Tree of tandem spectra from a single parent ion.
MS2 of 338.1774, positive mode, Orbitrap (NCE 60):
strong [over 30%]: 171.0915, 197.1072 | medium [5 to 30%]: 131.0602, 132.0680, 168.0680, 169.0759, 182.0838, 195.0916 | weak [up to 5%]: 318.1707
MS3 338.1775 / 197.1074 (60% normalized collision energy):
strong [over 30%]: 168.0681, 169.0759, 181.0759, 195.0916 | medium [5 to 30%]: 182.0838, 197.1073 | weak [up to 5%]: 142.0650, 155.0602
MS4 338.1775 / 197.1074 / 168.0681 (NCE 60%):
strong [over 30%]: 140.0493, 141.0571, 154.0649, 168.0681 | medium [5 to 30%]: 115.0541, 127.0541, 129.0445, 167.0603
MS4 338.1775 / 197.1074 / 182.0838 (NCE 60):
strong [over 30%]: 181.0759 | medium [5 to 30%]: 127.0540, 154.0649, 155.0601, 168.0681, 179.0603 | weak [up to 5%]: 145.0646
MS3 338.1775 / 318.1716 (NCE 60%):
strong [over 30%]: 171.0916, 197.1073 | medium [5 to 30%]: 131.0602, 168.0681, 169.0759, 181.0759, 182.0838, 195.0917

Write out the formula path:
C19H21FN5+, minus C6H8FN3 gives C13H13N2+, minus C2H5 gives C11H8N2+
C19H21FN5+, minus C6H8FN3 gives C13H13N2+, minus CH3 gives C12H10N2+
C19H21FN5+, minus FH gives C19H20N5+
What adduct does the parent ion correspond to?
[M+H]+
Molecular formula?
C19H20FN5
What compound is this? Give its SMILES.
CCc1ncnc(N2CCC(c3ccc4cccnc4n3)CC2)c1F
